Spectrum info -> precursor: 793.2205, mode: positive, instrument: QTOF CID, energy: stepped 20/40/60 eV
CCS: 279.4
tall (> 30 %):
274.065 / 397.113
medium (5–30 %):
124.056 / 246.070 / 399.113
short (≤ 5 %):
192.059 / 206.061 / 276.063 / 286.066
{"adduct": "[2M+H]+", "formula": "C20H17FN4O2S", "smiles": "O=C(Nc1nnc(Cc2ccccc2)s1)C1CC(=O)N(c2ccccc2F)C1"}
